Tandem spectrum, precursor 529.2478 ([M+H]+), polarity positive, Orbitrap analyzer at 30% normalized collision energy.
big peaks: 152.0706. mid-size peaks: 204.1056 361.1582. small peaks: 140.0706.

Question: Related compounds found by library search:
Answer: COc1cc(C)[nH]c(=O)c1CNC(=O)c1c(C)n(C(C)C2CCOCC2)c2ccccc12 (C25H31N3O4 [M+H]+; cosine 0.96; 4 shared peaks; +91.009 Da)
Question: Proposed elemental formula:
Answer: C27H36N4O5S
Question: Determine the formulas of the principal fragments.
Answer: 361.1582 C19H25N2O3S+, 204.1056 C9H18NO2S+, 152.0706 C8H10NO2+, 140.0706 C7H10NO2+
Question: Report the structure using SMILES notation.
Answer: CCS(=O)(=O)N1CCC(C(C)n2c(C)c(C(=O)NCc3c(OC)cc(C)[nH]c3=O)c3ccccc32)CC1
